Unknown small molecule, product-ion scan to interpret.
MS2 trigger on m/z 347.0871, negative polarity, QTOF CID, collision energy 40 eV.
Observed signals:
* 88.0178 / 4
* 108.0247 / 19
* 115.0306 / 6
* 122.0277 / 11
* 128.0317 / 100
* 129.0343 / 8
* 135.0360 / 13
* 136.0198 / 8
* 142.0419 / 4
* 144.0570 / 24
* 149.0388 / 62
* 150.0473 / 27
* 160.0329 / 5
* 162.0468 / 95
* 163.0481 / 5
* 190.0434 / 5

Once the [M-H]- adduct is accounted for, M = 347.0871 + 1.0073 = 348.0944 Da.
Exam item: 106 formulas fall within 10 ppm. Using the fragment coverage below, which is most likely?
C17H17FN2O3S 0.0 ppm, 100%
C15H11F3N6O -0.8 ppm, 100%
C18H21O3PS -1.5 ppm, 99%
C11H18FN6O2PS +2.9 ppm, 100%
Tied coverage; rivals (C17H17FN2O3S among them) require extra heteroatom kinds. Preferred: C15H11F3N6O, -0.8 ppm, RDBE 12.
Major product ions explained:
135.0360 C7H4FN2-, loss of C8H6F2N4O
128.0317 C6H4F2N-, loss of C9H6FN5O
108.0247 C6H3FN-, loss of C9H7F2N5O
88.0178 C6H2N-, loss of C9H8F3N5O
Bond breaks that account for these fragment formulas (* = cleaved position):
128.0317 *Nc1cc(F)ccc1F
On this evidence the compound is N-(2,5-difluorophenyl)-2-{[2-fluoro-5-(1H-1,2,3,4-tetrazol-1-yl)phenyl]amino}acetamide (C15H11F3N6O), SMILES O=C(CNc1cc(-n2cnnn2)ccc1F)Nc1cc(F)ccc1F.
